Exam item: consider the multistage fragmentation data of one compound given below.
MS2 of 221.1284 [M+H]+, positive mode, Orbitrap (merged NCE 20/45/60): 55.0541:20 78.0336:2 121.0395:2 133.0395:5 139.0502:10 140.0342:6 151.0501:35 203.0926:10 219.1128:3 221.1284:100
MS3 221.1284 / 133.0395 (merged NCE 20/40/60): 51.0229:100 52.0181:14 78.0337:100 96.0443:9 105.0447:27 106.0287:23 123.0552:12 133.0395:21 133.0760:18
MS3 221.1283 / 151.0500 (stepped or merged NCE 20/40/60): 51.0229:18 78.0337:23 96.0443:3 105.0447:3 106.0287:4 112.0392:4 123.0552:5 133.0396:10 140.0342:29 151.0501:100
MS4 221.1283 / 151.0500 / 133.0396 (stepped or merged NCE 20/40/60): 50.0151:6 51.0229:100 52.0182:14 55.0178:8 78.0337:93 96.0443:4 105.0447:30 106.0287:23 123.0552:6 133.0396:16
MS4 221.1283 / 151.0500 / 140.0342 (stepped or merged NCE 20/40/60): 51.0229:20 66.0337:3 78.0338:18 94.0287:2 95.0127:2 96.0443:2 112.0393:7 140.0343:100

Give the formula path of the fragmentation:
C12H17N2O2+, minus C5H12O gives C7H5N2O+
C12H17N2O2+, minus C5H10 gives C7H7N2O2+, minus H2O gives C7H5N2O+
1. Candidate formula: C12H16N2O2
2. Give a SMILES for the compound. O=C(O)c1ccc(N2CCCCCC2)nc1
